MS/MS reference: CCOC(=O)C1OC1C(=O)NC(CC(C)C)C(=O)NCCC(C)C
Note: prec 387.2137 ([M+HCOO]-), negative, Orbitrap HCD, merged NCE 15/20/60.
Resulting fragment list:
Tall at m/z 239.1757, 341.2061.
Medium at m/z 41.9981, 44.9978, 82.0658, 168.0902.
Short at m/z 68.9978, 111.0197, 169.0981.
